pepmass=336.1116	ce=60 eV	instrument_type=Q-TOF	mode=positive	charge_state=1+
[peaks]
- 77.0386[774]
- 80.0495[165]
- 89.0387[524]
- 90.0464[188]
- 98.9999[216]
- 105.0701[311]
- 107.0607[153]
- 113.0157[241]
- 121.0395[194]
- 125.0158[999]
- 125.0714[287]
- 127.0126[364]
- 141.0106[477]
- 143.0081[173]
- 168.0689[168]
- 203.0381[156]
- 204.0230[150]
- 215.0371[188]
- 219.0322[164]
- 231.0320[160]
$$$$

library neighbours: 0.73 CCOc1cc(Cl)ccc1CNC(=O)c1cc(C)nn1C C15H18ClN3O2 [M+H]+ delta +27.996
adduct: [M+H]+
neutral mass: 335.1037
formula: C16H18ClN3O3
diagnostic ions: 125.0158 = chlorobenzyl, 77.0386 = phenyl
smiles: CCOc1ccc(Cl)cc1CNc1cnc(OC)c(C(N)=O)c1
